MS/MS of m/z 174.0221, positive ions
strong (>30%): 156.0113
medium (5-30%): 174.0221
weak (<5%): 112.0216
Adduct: [M+H]+
From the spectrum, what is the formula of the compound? C6H7NO3S
Interpreted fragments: 156.0113 C6H6NO2S+
Exam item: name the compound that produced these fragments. 2-(1-hydroxyethyl)-1,3-thiazole-5-carboxylic acid
2D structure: CC(O)c1ncc(C(=O)O)s1
Which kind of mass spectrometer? Orbitrap ID-X
Collision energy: NCE 15
